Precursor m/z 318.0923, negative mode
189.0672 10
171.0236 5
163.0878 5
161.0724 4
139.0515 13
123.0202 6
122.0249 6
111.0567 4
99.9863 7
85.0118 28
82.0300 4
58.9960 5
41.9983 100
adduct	[M-H]-
formula	C15H17N3O3S
smiles	S1CCC2(C1)NC(=O)N(CC(=O)NCc1ccccc1)C2=O
instrument	Orbitrap ID-X
collision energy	60% (normalized)
